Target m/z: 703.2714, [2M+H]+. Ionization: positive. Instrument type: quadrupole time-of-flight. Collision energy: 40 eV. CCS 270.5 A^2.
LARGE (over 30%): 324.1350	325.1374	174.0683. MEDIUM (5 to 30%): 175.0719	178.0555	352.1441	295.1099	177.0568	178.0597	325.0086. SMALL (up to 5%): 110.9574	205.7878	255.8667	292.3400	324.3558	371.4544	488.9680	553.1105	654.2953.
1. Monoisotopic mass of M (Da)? 351.1331
2. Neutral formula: C18H17N5O3
3. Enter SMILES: C1CCOc2cc(C(=O)Nc3cccc(-n4cnnn4)c3C)ccc2O1
4. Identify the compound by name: N-[2-methyl-3-(1H-1,2,3,4-tetrazol-1-yl)phenyl]-3,4-dihydro-2H-1,5-benzodioxepine-7-carboxamide
